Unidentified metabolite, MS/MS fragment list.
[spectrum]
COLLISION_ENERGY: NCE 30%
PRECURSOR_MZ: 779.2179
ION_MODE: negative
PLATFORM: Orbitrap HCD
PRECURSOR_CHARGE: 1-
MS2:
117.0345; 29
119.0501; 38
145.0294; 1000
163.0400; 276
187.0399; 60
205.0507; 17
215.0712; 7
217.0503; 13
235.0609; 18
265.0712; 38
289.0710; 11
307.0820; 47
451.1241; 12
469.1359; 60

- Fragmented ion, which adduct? [M-H]-
- Which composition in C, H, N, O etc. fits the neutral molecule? C39H40O17
- Which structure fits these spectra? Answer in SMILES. c1cc(O)ccc1C=CC(=O)OCC1OC(OC2(CO)OC(CO)C(OC(=O)C=Cc3ccc(O)cc3)C2O)C(OC(=O)C=Cc2ccc(O)cc2)C(O)C1O
- What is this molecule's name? Myricadenin A
